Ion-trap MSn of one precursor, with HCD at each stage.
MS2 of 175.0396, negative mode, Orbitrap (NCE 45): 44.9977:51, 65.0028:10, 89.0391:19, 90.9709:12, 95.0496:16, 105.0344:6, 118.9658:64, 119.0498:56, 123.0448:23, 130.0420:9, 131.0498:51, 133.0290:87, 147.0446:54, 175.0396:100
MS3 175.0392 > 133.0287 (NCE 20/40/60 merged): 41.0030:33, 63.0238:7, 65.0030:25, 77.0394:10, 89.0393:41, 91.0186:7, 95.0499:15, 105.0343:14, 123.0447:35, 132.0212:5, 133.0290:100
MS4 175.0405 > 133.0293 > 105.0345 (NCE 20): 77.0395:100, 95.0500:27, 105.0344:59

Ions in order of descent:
C10H7O3- -(C2H2O)-> C8H5O2- -(CO)-> C7H5O-
Adduct: [M-H]-
Formula: C10H8O3
Smiles: Cc1cc(=O)oc2cc(O)ccc12
Name: 4-methylumbelliferone
